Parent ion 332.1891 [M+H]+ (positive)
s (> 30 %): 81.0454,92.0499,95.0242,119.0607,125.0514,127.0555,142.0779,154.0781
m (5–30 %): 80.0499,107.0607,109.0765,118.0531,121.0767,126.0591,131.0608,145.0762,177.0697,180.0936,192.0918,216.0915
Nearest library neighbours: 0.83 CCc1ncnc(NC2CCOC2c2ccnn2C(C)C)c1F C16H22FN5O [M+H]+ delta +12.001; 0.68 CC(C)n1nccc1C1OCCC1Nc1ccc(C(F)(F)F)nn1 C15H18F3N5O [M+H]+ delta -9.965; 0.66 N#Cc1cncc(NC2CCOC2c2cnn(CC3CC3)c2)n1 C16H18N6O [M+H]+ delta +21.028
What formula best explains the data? C17H22FN5O
Precursor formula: C17H23FN5O+
Peak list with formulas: 119.0607 C7H7N2+; 95.0242 C4H3N2O+; 92.0499 C6H6N+
Canonical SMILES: CCc1ncnc(NC2CCOC2c2ccnn2CC2CC2)c1F
MS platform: Bruker timsTOF Pro 2
Which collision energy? 60 eV
CCS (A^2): 178.6
